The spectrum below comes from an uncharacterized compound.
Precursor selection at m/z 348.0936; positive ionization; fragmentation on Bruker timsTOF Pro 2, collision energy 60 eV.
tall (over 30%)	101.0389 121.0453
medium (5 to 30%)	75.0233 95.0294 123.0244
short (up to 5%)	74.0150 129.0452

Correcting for [M+H]+, the parent compound comes out at 348.0936 - 1.0073 = 347.0863 Da.
How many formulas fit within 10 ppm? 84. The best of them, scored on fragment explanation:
C10H9F4N9O -0.9 ppm, 100%
C23H10FN3 +1.3 ppm, 100%
C15H11F6N3 +1.7 ppm, 100%
C13H8F3N9 +2.4 ppm, 100%
C15H14FN5O2S +3.2 ppm, 100%
Candidates C15H14FN5O2S and C23H10FN3 share identical fragment coverage; final call C15H14FN5O2S (+3.2 ppm, RDBE 11).
Assign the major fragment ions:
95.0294 C6H4F+, loss of C9H11N5O2S
75.0233 C6H3+, loss of C9H12FN5O2S
Portions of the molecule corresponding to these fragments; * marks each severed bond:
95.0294 *c1cccc(F)c1
75.0233 *c1cccc(*)c1
Our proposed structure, Cc1nnc(SCc2ncc(-c3cccc(F)c3)o2)n1CC(N)=O, matches the formula C15H14FN5O2S.
